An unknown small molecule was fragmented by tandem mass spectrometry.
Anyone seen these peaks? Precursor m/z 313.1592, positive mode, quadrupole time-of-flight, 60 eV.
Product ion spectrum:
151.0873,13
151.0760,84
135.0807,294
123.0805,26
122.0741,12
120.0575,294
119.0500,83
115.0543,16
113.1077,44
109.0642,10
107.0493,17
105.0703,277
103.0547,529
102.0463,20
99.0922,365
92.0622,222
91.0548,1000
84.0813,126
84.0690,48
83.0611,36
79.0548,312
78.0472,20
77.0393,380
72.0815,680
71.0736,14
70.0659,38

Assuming [M+H]+, what neutral mass results? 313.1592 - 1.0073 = 312.1519 Da.
Elemental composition C15H24N2O3S (+3.7 ppm, RDBE 5), picked from 35 formulas within 10 ppm.
Main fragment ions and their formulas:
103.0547 C8H7+, loss of C7H18N2O3S
99.0922 C5H11N2+, loss of C10H14O3S
91.0548 C7H7+, loss of C8H18N2O3S
77.0393 C6H5+, loss of C9H20N2O3S; phenyl
72.0815 C4H10N+, loss of C11H15NO3S
Cleavage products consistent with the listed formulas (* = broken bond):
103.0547 *c1cc(C)c(*)cc1C
99.0922 *CN1CCN(*)CC1
Formula C15H24N2O3S - structure CCN1CCN(S(=O)(=O)c2cc(C)c(OC)cc2C)CC1.
